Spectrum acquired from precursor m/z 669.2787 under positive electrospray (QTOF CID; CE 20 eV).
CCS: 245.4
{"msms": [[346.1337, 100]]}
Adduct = [2M+Na]+
Neutral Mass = 323.1445
Formula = C16H19F2N3O2
Precursor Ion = C32H38F4N6NaO4+
